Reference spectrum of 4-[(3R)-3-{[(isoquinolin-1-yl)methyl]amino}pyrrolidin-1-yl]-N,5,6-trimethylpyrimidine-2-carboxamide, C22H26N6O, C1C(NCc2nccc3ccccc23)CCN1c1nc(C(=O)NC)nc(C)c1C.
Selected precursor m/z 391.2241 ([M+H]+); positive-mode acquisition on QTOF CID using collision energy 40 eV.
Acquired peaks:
strong (>30%): 174.103 [C10H12N3+] 183.094 [C12H11N2+] 233.141 [C12H17N4O+] 391.225 [C22H27N6O+]
medium (5-30%): 142.066 [C10H8N+] 156.083 [C11H10N+] 157.078 [C10H9N2+] 176.120 [C10H14N3+] 181.108 [C8H13N4O+] 182.097 [C13H12N+] 193.109 [C9H13N4O+] 205.109 [C10H13N4O+] 211.123 [C14H15N2+] 215.129 [C12H15N4+] 243.125 [C13H15N4O+] 262.168 [C13H20N5O+]
